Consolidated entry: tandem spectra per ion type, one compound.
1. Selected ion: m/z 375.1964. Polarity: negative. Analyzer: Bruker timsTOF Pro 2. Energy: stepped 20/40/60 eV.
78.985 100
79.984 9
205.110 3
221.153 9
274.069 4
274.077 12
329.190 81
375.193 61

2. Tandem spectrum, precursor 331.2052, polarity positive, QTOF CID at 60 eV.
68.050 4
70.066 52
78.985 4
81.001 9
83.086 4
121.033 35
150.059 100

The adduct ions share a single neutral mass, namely 330.1982 from 375.1964 as [M+HCOO]-; 330.1979 from 331.2052 as [M+H]+.
- State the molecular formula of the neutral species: C16H30N2O3S
- Which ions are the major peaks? from the [M+HCOO]- precursor, 329.190 C16H29N2O3S-, 78.985 CH3O2S-
- Proposed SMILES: O=S(C)(=O)C1CCN(C(=O)NCC2CCC(C(C)C)CC2)C1
